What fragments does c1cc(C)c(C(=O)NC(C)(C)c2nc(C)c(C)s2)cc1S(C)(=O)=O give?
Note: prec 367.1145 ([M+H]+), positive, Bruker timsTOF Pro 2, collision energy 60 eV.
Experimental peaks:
mz|height|ion
85.0118|3|
87.0271|30|
107.0496|3|
114.0377|13|C5H8NS+
126.0379|4|
154.0690|100|C8H12NS+
